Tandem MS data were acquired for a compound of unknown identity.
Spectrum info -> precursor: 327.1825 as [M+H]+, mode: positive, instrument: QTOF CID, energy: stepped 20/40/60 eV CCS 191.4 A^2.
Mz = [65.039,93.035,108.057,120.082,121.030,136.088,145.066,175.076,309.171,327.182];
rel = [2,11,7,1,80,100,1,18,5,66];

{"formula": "C18H22N4O2", "smiles": "O=C(NCCc1nnc2n1CCC2)c1ccc(OCC2CC2)cc1", "name": "4-(cyclopropylmethoxy)-N-(2-{5H,6H,7H-pyrrolo[2,1-c][1,2,4]triazol-3-yl}ethyl)benzamide"}
